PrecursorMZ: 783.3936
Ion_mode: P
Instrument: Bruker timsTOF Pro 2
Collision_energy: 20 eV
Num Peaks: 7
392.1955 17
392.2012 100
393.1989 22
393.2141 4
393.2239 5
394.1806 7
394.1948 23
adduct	[2M+H]+
formula	C20H29N3O3S
precursor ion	C40H59N6O6S2+
